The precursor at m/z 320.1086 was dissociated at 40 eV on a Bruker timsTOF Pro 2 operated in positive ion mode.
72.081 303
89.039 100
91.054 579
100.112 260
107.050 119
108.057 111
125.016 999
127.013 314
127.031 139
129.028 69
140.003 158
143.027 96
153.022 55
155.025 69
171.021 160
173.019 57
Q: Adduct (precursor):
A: [M+H]+
Q: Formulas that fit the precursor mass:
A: C7H13F4N7O3 (-0.9 ppm), C14H22ClNO3S (+1.4 ppm), C15H17F4NS (-1.4 ppm), C12H15F6NO2 (+2.0 ppm); 60 CHNOPSFCl formulas within 10 ppm
Q: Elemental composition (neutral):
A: C14H22ClNO3S
Q: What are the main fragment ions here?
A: 140.003 C7H5ClO+, 127.031 C7H8Cl+, 125.016 C7H6Cl+, 107.050 C7H7O+, 100.112 C6H14N+, 91.054 C7H7+, 89.039 C7H5+, 72.081 C4H10N+
Q: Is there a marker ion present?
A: 125.016 = chlorobenzyl
Q: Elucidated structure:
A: CCCN(CCC)S(=O)(=O)c1cc(Cl)c(C)cc1OC
